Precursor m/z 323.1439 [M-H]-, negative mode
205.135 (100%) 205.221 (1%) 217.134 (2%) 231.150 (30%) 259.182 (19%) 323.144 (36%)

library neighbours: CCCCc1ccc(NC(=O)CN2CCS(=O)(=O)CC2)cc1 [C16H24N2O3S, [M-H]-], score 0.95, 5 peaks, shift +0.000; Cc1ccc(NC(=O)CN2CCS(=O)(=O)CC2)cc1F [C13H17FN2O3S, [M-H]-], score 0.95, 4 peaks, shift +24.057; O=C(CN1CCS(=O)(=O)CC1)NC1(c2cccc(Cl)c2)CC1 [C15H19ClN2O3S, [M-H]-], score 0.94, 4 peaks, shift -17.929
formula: C16H24N2O3S
fragments: 259.182 C16H23N2O-, 231.150 C14H19N2O-, 205.135 C12H17N2O-
neutral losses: O2S (sulfur dioxide) to 259.182
rdbe: 6
smiles: Cc1cccc(C(C)C)c1NC(=O)CN1CCS(=O)(=O)CC1
instrument: Bruker timsTOF Pro 2
collision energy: 20 eV
ccs: 177.9
